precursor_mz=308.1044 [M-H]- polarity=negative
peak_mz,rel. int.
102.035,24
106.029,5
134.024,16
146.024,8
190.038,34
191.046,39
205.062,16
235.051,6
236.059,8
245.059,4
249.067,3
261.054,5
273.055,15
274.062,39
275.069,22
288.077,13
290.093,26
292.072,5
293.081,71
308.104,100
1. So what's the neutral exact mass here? 309.1113
2. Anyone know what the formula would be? C17H15N3O3
3. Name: 2-(4-cyanobenzamido)-5-methoxy-N-methylbenzamide
4. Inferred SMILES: CNC(=O)c1cc(OC)ccc1NC(=O)c1ccc(C#N)cc1
5. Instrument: Bruker timsTOF Pro 2
6. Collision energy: stepped 20/40/60 eV
7. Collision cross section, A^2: 174.0
